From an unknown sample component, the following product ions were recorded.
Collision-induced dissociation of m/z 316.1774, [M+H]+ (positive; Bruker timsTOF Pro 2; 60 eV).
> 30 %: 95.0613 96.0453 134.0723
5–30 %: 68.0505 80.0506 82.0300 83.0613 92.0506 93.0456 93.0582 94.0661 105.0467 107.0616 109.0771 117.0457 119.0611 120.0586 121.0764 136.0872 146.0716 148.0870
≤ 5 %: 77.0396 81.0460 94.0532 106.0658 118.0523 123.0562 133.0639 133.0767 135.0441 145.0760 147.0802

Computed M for [M+H]+: 316.1774 - 1.0073 = 315.1701
With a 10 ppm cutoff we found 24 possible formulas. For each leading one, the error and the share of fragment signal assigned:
C13H22FN5O3 -1.7 ppm, 97%
C16H21N5O2 +1.9 ppm, 100%
C14H26N3O3P -3.3 ppm, 97%
Final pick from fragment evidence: C16H21N5O2, at +1.9 ppm, RDBE 9.
Given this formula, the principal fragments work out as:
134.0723 C7H8N3+, loss of C9H14N2O2
119.0611 C7H7N2+, loss of C9H15N3O2
107.0616 C6H7N2+, loss of C10H15N3O2
96.0453 C5H6NO+, loss of C11H16N4O
95.0613 C5H7N2+, loss of C11H15N3O2
Fragment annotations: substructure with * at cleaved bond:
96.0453 *Cc1cc(C)no1
95.0613 *C(*)c1ccnn1C
Confirmed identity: (4R,5R)-1-cyclopropyl-4-{[(3-methyl-1,2-oxazol-5-yl)methyl]amino}-5-(1-methyl-1H-pyrazol-5-yl)pyrrolidin-2-one, C16H21N5O2, Cn1nccc1C1C(NCc2cc(C)no2)CC(=O)N1C1CC1
